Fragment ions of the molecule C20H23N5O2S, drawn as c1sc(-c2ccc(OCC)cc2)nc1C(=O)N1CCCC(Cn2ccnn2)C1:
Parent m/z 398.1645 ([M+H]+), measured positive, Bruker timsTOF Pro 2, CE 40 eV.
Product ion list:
132.045 (8), 153.038 (3), 160.077 (17), 176.018 (5, C9H6NOS+), 204.048 (21, C11H10NOS+), 232.043 (100, C12H10NO2S+), 250.054 (10, C15H10N2S+), 273.070 (4, C14H13N2O2S+)
Ion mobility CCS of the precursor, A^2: 194.9
